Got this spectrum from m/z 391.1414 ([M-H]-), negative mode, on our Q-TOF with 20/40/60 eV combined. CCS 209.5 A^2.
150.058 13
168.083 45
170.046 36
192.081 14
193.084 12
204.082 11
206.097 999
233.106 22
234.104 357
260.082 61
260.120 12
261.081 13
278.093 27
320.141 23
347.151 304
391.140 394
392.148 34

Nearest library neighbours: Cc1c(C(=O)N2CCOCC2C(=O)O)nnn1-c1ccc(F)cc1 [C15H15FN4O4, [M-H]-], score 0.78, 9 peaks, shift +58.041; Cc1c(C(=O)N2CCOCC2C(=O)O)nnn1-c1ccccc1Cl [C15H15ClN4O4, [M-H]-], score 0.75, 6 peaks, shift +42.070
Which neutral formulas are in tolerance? C21H20N4O4 (+0.6 ppm), C15H27F3O6S (+1.6 ppm), C14H29FO9S (-7.5 ppm); 135 CHNOPSFCl formulas within 10 ppm
So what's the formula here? C21H20N4O4
Enter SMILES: c1cc(-n2nnc(C(=O)N3CCOCC3C(=O)O)c2C)ccc1-c1ccccc1
